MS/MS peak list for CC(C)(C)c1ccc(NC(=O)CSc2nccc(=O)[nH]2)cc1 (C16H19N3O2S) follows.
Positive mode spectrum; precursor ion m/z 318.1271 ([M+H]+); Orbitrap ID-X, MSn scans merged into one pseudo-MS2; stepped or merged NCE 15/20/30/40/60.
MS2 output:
strong (>30%): 82.0286 141.0116 [C5H5N2OS+] 150.1276 [C10H16N+] 169.0066 [C6H5N2O2S+]
medium (5-30%): 53.0022 55.0178 57.0698 [C4H9+] 71.9901 [C2H2NS+] 318.1266 [C16H20N3O2S+]
weak (<5%): 91.0541 94.0650 [C6H8N+] 118.0776 [C9H10+]
